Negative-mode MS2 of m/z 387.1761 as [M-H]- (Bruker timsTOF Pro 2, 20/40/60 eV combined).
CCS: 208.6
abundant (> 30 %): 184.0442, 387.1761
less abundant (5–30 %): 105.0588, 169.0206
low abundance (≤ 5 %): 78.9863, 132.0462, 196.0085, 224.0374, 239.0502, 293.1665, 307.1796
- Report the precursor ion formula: C21H27N2O3S-
- From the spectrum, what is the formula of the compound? C21H28N2O3S
- RDBE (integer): 9
- Structure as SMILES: Cc1ccc(S(C)(=O)=O)cc1NC(=O)CNCc1ccc(C(C)(C)C)cc1
